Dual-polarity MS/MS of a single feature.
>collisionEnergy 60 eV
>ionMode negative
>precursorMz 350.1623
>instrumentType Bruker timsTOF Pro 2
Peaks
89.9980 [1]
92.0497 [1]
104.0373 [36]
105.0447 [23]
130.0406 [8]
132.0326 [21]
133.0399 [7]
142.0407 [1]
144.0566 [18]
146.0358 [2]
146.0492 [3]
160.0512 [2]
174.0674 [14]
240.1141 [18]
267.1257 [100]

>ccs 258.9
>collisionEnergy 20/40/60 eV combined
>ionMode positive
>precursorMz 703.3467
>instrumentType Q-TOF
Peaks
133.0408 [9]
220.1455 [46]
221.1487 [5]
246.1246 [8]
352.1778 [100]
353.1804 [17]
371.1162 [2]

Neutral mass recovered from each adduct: 351.1696 from 350.1623 as [M-H]-; 351.1697 from 703.3467 as [2M+H]+.
FORMULA: C19H21N5O2
FRAGMENTS: from the [M-H]- precursor, 267.1257 C15H15N4O-; 240.1141 C14H14N3O-; 144.0566 C8H6N3-; 105.0447 C6H5N2-; 104.0373 C6H4N2-
SMILES: Cc1[nH]c(C#N)cc1C(=O)N1CC2CCCC2(c2nnc(C3CC3)o2)C1
